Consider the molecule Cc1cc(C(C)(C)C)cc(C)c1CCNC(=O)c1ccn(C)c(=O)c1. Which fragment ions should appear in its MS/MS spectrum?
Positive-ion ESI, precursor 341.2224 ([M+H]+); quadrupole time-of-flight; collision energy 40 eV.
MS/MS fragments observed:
pico 109.0522 intens. 10 = C6H7NO+
pico 131.0857 intens. 12 = C10H11+
pico 133.1016 intens. 100 = C10H13+
pico 136.0398 intens. 18 = C7H6NO2+
pico 147.1169 intens. 11 = C11H15+
pico 174.1404 intens. 11 = C13H18+
pico 189.1642 intens. 47 = C14H21+
pico 285.1596 intens. 12 = C17H21N2O2+
